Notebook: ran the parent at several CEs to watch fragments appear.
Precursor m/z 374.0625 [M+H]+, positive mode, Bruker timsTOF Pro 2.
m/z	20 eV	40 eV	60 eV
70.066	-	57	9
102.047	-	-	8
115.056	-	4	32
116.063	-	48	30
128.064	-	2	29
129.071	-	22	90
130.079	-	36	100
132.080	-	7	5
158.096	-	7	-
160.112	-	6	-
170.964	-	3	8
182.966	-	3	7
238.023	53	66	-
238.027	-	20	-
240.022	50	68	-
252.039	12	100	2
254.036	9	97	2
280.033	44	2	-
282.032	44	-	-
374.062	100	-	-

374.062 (C16H17BrN5O+) is most intense at low collision energy but is overtaken by 130.079 (C10H10+) at high collision energy.
From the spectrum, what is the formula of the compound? C16H16BrN5O. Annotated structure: N#Cc1ncn(CC(=O)N2CCC(c3ccccc3Br)CC2)n1.
